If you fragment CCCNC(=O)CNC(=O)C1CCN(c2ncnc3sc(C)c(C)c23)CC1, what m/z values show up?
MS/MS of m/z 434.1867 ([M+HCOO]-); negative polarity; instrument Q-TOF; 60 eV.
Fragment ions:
115.087 9
124.022 7
141.067 4
163.021 13
178.044 100
246.107 3
